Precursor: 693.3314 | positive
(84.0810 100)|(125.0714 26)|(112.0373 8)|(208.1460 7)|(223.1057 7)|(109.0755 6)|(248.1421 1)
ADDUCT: [2M+H]+
FORMULA: C15H21F3N4O2
FRAGMENTS: 223.1057 C9H14F3N2O+; 125.0714 C6H9N2O+; 112.0373 C3H5F3N+; 109.0755 C6H9N2+; 84.0810 C5H10N+
SMILES: O=C(CNCC(F)(F)F)N1CCCCC1c1nnc(C2CCC2)o1
INSTRUMENT: Bruker timsTOF Pro 2
COLLISION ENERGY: 60 eV
CCS: 246.7
